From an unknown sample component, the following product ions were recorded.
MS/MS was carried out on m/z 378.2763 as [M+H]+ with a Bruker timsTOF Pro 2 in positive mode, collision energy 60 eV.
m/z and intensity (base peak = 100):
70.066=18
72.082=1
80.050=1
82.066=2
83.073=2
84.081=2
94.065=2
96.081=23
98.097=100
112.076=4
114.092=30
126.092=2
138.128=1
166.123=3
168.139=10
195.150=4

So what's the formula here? C21H35N3O3
Resolved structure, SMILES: O=C(CN1CCC(OCC2CC2)CC1)N1CCC(C(=O)N2CCCC2)CC1
